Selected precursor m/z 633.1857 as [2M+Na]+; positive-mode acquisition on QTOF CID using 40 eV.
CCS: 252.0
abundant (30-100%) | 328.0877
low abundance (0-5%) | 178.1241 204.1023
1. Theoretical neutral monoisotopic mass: 305.0976
2. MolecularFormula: C15H13F2N3O2
